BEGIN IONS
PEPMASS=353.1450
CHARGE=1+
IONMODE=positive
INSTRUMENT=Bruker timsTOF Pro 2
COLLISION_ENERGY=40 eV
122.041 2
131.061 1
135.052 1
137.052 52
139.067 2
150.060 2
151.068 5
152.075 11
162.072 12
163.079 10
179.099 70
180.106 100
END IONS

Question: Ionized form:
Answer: [M+H]+
Question: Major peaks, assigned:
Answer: 179.099 C10H12FN2+; 162.072 C10H9FN+; 137.052 C7H6FN2+
Question: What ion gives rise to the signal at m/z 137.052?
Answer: C7H6FN2+
Question: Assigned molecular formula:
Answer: C16H21FN4O2S
Question: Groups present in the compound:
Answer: aniline nitrogen, sulfonamide, benzene ring, pyrrolidine, imidazole, aryl fluoride
Question: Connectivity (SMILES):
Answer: c1(S(=O)(=O)Nc2c(F)cccc2N2CCCC2)cn(C(C)C)cn1
